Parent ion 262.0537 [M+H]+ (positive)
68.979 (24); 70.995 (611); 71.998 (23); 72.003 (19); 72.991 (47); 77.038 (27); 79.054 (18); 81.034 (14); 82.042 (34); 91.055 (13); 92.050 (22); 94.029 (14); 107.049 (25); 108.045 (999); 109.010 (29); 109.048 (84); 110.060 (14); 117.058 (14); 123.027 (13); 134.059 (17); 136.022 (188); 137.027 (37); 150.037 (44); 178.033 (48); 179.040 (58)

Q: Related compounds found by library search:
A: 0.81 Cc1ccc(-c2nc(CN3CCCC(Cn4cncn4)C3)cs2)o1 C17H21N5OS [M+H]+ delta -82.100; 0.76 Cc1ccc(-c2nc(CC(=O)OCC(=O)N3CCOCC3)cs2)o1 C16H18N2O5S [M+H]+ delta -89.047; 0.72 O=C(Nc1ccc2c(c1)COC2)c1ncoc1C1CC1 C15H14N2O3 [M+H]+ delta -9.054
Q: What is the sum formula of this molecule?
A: C13H11NO3S
Q: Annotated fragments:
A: 179.040 C9H9NOS+, 178.033 C9H8NOS+, 150.037 C8H8NS+, 136.022 C7H6NS+, 82.042 C5H6O+
Q: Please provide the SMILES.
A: C#CCOC(=O)Cc1csc(-c2ccc(C)o2)n1
Q: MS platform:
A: Bruker timsTOF Pro 2
Q: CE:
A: 60 eV
Q: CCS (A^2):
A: 157.2
